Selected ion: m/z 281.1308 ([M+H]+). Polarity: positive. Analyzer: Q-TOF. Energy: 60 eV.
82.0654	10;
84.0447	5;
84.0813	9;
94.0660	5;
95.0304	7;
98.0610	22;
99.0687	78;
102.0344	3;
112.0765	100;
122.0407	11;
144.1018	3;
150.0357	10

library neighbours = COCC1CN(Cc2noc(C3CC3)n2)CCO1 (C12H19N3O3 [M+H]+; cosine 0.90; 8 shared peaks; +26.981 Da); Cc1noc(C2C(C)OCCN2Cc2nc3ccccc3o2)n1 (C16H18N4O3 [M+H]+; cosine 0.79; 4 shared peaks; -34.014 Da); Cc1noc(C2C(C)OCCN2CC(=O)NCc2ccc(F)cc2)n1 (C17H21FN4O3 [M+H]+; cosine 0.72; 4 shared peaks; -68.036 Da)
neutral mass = 280.1223
candidate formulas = C14H17FN2O3 (+4.3 ppm), C17H16N2O2 (+8.4 ppm), C9H17F5N2O2 (+8.9 ppm), C11H18F6O (-9.5 ppm), C12H25O3PS (-9.6 ppm); 25 CHNOPSFCl formulas within 10 ppm
formula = C14H17FN2O3
precursor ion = C14H18FN2O3+
smiles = COCC1CN(Cc2nc3ccc(F)cc3o2)CCO1
